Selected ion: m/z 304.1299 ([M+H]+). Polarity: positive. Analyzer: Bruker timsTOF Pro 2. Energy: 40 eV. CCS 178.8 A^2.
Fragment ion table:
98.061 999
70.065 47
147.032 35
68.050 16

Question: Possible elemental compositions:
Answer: C15H17N3O4 (+2.4 ppm), C18H16F3N (-2.8 ppm), C13H19F2N3OS (+3.1 ppm), C12H21N3O4S (-8.8 ppm); 36 CHNOPSFCl formulas within 10 ppm
Question: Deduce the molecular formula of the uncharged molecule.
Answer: C15H17N3O4
Question: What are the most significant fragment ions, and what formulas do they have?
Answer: 147.032 C8H5NO2+; 98.061 C5H8NO+; 70.065 C4H8N+
Question: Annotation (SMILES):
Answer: COc1cc(C#N)ccc1OCC(=O)NC1CC(=O)N(C)C1
